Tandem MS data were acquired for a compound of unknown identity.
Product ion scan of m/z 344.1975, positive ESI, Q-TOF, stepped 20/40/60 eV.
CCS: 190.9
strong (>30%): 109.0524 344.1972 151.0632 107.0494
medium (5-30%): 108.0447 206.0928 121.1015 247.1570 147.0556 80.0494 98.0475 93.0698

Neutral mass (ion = [M+H]+): 344.1975 - 1.0073 = 343.1902 Da.
Mass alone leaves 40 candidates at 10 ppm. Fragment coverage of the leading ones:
C12H25N9OS -0.2 ppm, 100%
C19H25N3O3 +1.8 ppm, 100%
C14H26ClN7O +4.3 ppm, 96%
C13H26N7O2P +4.8 ppm, 100%
C12H22FN9O2 +6.3 ppm, 100%
Parsimony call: C19H25N3O3 (+1.8 ppm, RDBE 9) beats C12H25N9OS, which covers the fragments equally but needs more heteroatom kinds.
What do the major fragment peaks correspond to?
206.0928 C10H12N3O2+, loss of C9H14O
151.0632 C8H9NO2+, loss of C11H17N2O
109.0524 C6H7NO+, loss of C13H19N2O2
108.0447 C6H6NO+, loss of C13H20N2O2
107.0494 C7H7O+, loss of C12H19N3O2
Cleaved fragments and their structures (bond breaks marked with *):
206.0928 *Nc1ccc(OCc2nnc(C)o2)cc1
109.0524 *Nc1ccc(O*)cc1
108.0447 *Nc1ccc(O*)cc1
107.0494 *COc1ccc(*)cc1
Spectrum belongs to 3-cyclohexyl-N-{4-[(5-methyl-1,3,4-oxadiazol-2-yl)methoxy]phenyl}propanamide (C19H25N3O3); structure given as Cc1nnc(COc2ccc(NC(=O)CCC3CCCCC3)cc2)o1.
